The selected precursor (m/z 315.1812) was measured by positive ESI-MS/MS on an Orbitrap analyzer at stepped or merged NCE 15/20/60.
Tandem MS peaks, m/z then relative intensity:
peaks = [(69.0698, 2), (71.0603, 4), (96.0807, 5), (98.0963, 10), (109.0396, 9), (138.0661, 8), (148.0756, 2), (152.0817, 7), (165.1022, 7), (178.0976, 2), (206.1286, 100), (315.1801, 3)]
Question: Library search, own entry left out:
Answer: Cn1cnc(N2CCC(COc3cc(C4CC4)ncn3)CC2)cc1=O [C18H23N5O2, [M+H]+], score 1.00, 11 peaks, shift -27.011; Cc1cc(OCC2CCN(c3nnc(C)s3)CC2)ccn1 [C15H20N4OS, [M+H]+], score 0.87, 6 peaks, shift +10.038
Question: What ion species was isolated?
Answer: [M+H]+
Question: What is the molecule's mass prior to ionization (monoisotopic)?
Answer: 314.1743
Question: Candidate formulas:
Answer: C13H27FO7 (-0.5 ppm), C14H26ClF3N2 (+0.8 ppm), C17H22N4O2 (-1.1 ppm), C14H28F2O3S (+3.8 ppm), C11H28Cl2N6 (-4.2 ppm); 16 CHNOPSFCl formulas within 5 ppm
Question: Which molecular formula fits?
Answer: C17H22N4O2
Question: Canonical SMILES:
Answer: Cc1cccnc1OCC1CCN(c2cc(=O)n(C)cn2)CC1
